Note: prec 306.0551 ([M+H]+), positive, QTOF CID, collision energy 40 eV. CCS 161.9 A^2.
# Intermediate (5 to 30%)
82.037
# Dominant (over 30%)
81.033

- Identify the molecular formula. C13H11N3O4S
- What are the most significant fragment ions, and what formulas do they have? 81.033 C5H5O+
- Proposed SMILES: C(c1ccco1)n1c(SCC(=O)O)nnc1-c1ccco1
